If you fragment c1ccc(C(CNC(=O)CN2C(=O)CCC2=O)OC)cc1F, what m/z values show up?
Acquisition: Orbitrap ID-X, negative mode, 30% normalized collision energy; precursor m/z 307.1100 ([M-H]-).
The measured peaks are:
307.1103(0.24); 287.1037(0.21); 259.1090(0.17); 155.0465(0.50); 137.0361(0.36)
112.0406(0.64); 99.0200(1.00); 98.0248(0.60); 84.0090(0.26); 41.9983(0.41)
